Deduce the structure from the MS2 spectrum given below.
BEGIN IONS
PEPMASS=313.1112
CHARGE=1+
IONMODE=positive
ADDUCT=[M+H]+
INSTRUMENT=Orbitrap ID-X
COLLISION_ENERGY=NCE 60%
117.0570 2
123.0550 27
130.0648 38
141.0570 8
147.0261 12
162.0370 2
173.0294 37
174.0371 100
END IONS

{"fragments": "174.0371 C10H8NS+, 173.0294 C10H7NS+, 123.0550 C6H7N2O+", "formula": "C16H16N4OS", "groups": "amide; pyridine; thiophene; pyrazole", "smiles": "Cc1cc(C(=O)NCc2cccnc2-c2ccsc2)n(C)n1"}
